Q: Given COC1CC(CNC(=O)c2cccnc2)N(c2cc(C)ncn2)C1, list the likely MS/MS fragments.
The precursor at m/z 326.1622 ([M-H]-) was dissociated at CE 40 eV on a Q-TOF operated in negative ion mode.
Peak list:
Big peaks: 108.057, 121.040, 134.072, 147.055, 160.088. Mid-size peaks: 78.034, 81.045, 105.043, 107.061, 120.045, 133.076. Small peaks: 148.083.
CCS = 185.1
